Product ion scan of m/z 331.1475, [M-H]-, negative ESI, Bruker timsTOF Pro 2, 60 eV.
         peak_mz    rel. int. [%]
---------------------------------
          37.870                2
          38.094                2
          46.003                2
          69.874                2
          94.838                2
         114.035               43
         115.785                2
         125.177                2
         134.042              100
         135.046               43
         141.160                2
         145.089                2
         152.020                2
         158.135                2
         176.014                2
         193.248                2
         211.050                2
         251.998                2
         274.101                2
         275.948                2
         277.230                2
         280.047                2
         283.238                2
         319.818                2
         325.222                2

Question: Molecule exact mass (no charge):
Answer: 332.1536
Question: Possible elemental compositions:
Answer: C18H21FN2O3 (+3.5 ppm), C10H26ClFN6OS (-4.1 ppm), C26H20 (-5.2 ppm); 52 CHNOPSFCl formulas within 10 ppm
Question: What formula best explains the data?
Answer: C18H21FN2O3
Question: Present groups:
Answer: amide, benzene ring, indole, aryl fluoride
Question: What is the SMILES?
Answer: C1COC2(CCOCC2)CC1NC(=O)c1cc2cc(F)ccc2[nH]1
